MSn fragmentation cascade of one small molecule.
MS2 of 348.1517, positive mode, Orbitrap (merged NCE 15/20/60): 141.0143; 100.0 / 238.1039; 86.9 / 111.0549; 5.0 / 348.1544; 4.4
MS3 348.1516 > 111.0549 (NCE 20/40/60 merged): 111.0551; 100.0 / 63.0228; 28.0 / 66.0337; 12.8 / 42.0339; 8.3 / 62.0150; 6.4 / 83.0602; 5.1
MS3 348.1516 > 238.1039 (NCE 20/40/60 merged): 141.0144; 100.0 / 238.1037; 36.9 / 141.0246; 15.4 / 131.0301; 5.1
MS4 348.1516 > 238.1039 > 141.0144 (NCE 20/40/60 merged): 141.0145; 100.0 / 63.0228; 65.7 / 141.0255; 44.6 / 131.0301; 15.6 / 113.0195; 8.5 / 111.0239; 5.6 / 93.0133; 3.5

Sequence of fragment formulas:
C18H20F2N3O2+ -(C13H13F2NO)-> C5H7N2O+
C18H20F2N3O2+ -(C5H6N2O)-> C13H14F2NO+ -(C6H11N)-> C7H3F2O+
Adduct: [M+H]+
Formula: C18H19F2N3O2
Smiles: c1(F)cc(F)ccc1C(=O)N1CCC(COc2ccc(C)nn2)CC1
